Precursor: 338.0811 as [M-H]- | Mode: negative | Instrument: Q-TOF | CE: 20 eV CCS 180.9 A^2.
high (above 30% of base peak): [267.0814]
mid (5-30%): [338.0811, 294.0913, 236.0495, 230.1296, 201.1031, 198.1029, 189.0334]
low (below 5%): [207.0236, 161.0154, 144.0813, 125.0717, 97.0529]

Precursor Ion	C14H16N3O5S-
Neutral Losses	CO2 (carbon dioxide) to 294.0913
Formula	C14H17N3O5S
Rdbe	8
Smiles	c1(S(=O)(=O)N(C)c2ccccc2C(=O)O)cnn(CCOC)c1
